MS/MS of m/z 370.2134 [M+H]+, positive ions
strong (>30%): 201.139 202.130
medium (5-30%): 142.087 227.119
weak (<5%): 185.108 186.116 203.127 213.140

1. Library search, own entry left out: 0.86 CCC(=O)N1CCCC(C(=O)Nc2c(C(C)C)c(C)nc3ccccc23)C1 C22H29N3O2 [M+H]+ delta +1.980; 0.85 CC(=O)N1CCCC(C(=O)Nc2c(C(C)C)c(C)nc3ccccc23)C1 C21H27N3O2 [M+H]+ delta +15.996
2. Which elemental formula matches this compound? C21H27N3O3
3. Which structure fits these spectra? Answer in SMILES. COC(=O)N1CCCC(C(=O)Nc2c(C(C)C)c(C)nc3ccccc23)C1
4. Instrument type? Bruker timsTOF Pro 2
5. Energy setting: 40 eV
6. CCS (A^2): 187.2
